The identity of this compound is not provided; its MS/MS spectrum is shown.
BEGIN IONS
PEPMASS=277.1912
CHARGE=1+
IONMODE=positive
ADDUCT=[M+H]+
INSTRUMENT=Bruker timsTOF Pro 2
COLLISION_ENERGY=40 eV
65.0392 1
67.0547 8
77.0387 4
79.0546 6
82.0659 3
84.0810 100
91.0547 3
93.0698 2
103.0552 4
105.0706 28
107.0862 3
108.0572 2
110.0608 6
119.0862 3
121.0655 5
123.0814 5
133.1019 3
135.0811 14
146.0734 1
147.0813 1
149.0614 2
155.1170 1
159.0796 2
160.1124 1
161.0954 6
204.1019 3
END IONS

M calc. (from [M+H]+): 277.1912 - 1.0073 = 276.1839 Da
Tolerance 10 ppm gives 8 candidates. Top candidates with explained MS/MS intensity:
C16H24N2O2 +0.5 ppm, 94%
C9H24N8S -2.0 ppm, 58%
C11H25ClN6 +3.6 ppm, 63%
C9H21FN8O +6.1 ppm, 71%
The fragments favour C16H24N2O2 (+0.5 ppm; RDBE 6).
Main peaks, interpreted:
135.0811 C9H11O+, loss of C7H14N2O
110.0608 C6H8NO+, loss of C10H17NO
105.0706 C8H9+, loss of C8H16N2O2
84.0810 C5H10N+, loss of C11H15NO2; tetrahydropyridinium (piperidine type)
67.0547 C5H7+, loss of C11H18N2O2
Fragment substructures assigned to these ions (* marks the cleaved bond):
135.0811 *C(*)Oc1cc(C)ccc1C
110.0608 *C(=O)N1CCC(*)CC1
105.0706 *c1cc(C)ccc1C
84.0810 *C1CCN(*)CC1
The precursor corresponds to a C16H24N2O2 species with structure c1(OC2CCN(C(=O)NCC)CC2)cc(C)ccc1C.
